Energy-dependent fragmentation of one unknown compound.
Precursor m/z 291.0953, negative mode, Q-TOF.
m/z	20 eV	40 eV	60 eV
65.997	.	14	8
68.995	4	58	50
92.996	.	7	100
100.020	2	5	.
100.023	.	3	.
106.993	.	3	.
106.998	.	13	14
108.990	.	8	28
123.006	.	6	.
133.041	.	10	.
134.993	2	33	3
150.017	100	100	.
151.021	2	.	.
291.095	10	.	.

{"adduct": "[M-H]-", "fragments": "150.017 C5H3F3NO-, 134.993 C4F3NO-, 106.998 C3F3N-, 68.995 CF3-", "formula": "C12H15F3N2O3", "smiles": "C1(C)(CNC(=O)c2c(C)noc2C(F)(F)F)CCOC1"}
